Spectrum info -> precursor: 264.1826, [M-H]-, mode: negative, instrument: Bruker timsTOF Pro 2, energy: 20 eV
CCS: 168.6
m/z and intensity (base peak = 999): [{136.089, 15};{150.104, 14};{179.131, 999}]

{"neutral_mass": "265.1903", "formula": "C13H23N5O", "precursor_ion": "C13H22N5O-", "smiles": "CC(C)NC(=O)NCCNc1ccnc(C(C)C)n1"}
